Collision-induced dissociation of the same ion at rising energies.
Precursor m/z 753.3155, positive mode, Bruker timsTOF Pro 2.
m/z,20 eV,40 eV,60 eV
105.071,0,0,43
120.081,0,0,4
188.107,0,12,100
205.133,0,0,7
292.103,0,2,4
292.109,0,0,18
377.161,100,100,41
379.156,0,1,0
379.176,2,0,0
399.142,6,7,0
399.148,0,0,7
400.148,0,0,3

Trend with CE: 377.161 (C21H21N4O3+) dominant early, 188.107 (C12H14NO+) dominant late.
ADDUCT: [2M+H]+
FORMULA: C21H20N4O3
SMILES: O=C(NCc1cccc(CN2CCCC2=O)c1)c1n[nH]c2ccccc2c1=O
